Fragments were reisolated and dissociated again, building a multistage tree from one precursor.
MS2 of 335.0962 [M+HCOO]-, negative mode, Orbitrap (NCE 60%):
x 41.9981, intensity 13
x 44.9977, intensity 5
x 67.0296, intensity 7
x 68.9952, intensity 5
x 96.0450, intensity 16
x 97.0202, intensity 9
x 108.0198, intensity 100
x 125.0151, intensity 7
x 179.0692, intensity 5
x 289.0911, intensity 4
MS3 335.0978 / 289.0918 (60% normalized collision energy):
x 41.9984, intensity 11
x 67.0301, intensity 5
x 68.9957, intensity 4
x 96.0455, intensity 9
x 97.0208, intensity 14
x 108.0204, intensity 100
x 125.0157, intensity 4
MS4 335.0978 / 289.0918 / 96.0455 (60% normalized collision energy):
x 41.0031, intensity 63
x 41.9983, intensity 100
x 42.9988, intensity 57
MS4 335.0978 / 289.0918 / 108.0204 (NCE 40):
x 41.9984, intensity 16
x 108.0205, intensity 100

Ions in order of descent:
C12H14F3N4O4-, minus CH2O2 gives C11H12F3N4O2-, minus C6H6F3N3O gives C5H6NO-
C12H14F3N4O4-, minus CH2O2 gives C11H12F3N4O2-, minus C7H10F3NO gives C4H2N3O-
- From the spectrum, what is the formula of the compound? C11H13F3N4O2
- Structure, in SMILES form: O=C1CCCC(C(=O)Nc2cnn(CC(F)(F)F)c2)N1
